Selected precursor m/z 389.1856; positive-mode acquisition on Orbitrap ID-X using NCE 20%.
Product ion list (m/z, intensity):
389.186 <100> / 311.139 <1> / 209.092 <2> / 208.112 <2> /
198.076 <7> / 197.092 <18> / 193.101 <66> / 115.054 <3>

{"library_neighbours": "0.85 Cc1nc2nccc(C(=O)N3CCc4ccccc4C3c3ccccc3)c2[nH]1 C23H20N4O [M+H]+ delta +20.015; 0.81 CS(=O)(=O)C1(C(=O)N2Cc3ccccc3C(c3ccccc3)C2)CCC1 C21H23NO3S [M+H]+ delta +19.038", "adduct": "[M+H]+", "formula": "C24H24N2O3", "fragments": "197.092 C9H13N2O3+; 193.101 C15H13+", "smiles": "O=C(c1coc(C2CCOCC2)n1)N1Cc2ccccc2C(c2ccccc2)C1"}
